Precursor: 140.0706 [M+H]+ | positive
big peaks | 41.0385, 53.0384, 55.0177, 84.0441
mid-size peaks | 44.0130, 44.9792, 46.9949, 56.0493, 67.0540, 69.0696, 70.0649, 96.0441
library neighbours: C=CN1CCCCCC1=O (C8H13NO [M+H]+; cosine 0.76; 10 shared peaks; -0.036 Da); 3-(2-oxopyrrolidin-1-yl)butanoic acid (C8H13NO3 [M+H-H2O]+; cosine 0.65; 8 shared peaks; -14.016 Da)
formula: C7H9NO2
smiles: O=C1CCC2CCC(=O)N12
name: Rolziracetam
instrument: Orbitrap ID-X
collision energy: NCE 60
